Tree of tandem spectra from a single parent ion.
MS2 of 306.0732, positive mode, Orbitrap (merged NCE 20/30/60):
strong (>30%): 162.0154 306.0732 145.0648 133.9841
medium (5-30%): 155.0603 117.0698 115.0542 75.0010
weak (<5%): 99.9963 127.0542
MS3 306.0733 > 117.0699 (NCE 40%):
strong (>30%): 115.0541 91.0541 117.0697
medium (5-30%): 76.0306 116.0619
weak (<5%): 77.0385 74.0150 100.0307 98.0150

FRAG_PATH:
C14H16N3OS2+ -(C5H7N3OS2)-> C9H9+
By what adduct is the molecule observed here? [M+H]+
Molecular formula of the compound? C14H15N3OS2
Structure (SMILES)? CCSc1nnc(NC(=O)C2CC2c2ccccc2)s1
